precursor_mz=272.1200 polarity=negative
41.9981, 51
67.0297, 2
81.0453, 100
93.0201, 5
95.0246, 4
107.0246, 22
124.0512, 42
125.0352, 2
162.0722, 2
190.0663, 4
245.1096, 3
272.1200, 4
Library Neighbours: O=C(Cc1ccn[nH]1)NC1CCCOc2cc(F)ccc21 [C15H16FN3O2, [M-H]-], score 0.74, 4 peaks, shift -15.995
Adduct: [M-H]-
Neutral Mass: 273.1277
Formula: C15H16FN3O
Fragments: 124.0512 C5H6N3O-, 81.0453 C4H5N2-, 41.9981 CNO-
Smiles: CC1(c2ccc(F)cc2)CC1NC(=O)Cc1ccn[nH]1
Name: N-[2-(4-fluorophenyl)-2-methylcyclopropyl]-2-(1H-pyrazol-5-yl)acetamide
Instrument: Orbitrap ID-X
Collision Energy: NCE 30%
